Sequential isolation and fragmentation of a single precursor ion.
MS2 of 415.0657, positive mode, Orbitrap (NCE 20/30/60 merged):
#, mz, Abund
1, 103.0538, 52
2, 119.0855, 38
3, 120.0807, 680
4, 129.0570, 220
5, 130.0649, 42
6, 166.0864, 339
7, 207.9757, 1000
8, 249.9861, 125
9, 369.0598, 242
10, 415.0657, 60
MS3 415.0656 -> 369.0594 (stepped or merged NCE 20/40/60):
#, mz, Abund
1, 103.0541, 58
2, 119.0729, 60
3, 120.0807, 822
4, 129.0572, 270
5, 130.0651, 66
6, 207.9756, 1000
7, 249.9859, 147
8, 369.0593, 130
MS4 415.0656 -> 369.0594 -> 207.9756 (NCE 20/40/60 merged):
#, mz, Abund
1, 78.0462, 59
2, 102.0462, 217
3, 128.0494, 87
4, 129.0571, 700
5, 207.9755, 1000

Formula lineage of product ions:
C20H20BrN2O3+ -(CH2O2)-> C19H18BrN2O+ -(C10H11NO)-> C9H7BrN+
1. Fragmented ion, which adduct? [M+H]+
2. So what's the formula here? C20H19BrN2O3
3. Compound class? Amino acids, peptides, and analogues
4. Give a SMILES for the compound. O=C(CCn1ccc2c(Br)cccc21)NC(Cc1ccccc1)C(=O)O
